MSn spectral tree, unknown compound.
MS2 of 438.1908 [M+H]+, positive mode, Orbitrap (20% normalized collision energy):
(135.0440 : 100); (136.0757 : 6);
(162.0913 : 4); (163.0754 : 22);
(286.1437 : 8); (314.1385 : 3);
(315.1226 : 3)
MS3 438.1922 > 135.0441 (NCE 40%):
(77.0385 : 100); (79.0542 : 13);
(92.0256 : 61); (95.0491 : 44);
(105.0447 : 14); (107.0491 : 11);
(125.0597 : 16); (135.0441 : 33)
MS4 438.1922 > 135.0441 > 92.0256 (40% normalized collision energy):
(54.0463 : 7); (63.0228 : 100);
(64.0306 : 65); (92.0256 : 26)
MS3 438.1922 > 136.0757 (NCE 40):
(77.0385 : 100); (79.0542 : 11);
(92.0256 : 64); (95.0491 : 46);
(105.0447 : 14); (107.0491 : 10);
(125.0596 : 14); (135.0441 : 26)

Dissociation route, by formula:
C25H28NO6+ -(C17H21NO4)-> C8H7O2+ -(C2H3O)-> C6H4O+
C25H28NO6+ -(C17H18O5)-> C8H10NO+
What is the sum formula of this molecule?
C25H27NO6
Structure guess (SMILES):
COc1ccc(N(CC(O)COc2ccc(OC)cc2)C(=O)c2ccc(OC)cc2)cc1
